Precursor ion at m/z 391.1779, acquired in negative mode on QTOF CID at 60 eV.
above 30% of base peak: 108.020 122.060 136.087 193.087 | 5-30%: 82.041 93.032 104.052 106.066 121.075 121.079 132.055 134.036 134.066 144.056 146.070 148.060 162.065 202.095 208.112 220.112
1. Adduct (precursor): [M-H]-
2. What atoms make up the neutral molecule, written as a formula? C22H24N4O3
3. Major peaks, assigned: 208.112 C15H14N-, 146.070 C8H8N3-, 136.087 C7H10N3-, 134.036 C6H4N3O-, 132.055 C7H6N3-, 108.020 C4H2N3O-, 106.066 C7H8N-, 82.041 C3H4N3-
4. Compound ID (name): 2-methoxy-N-{3-[1-(naphthalene-2-carbonyl)piperidin-3-yl]-1H-pyrazol-4-yl}acetamide
5. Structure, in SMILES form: COCC(=O)Nc1c[nH]nc1C1CCCN(C(=O)c2ccc3ccccc3c2)C1
